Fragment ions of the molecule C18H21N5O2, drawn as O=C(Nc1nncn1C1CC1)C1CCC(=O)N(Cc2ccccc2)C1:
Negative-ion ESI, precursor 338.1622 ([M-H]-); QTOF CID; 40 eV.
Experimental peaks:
83.0354|0.408 [C2H3N4-]  123.0668|0.543 [C5H7N4-]  133.0502|0.025 [C6H5N4-]  160.0757|0.349 [C10H10NO-]  186.0933|0.035 [C12H12NO-]  202.0889|0.048  205.1104|0.031 [C10H13N4O-]  214.0897|0.042  256.1079|1.000  299.1330|0.037  338.1642|0.063
Collision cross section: 202.7
